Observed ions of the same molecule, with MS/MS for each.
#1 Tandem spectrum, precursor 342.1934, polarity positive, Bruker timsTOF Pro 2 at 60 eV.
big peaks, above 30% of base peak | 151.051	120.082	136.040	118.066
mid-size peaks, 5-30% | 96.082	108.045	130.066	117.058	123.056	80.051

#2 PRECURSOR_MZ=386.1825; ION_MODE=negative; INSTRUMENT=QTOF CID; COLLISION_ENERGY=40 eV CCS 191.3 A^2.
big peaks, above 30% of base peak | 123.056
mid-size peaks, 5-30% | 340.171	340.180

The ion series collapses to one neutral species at 341.1861 from 342.1934 as [M+H]+, 341.1843 from 386.1825 as [M+HCOO]-.
Proposed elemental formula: C18H23N5O2. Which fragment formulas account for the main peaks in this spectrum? from the [M+HCOO]- precursor, 340.180 C18H22N5O2-, 123.056 C6H7N2O-. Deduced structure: CN1CCC(CNC(=O)c2cc(C(N)=O)cn2C)C1c1cccnc1. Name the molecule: 1-methyl-N2-{[(2R,3S)-1-methyl-2-(pyridin-3-yl)pyrrolidin-3-yl]methyl}-1H-pyrrole-2,4-dicarboxamide.
